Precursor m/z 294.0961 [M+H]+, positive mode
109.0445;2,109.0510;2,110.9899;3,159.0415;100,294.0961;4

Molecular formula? C13H10F3N5
Assign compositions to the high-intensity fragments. 159.0415 C8H6F3+
Identify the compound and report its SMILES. N(Cc1cccc(C(F)(F)F)c1)c1ncnc2[nH]ncc12
Instrument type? Orbitrap ID-X
Collision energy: NCE 45
